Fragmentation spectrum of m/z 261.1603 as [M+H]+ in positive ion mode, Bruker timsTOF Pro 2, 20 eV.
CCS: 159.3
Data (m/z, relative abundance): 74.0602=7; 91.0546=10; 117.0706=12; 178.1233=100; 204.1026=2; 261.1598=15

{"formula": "C15H20N2O2", "smiles": "C=CCNC(=O)N1CCOC(Cc2ccccc2)C1"}
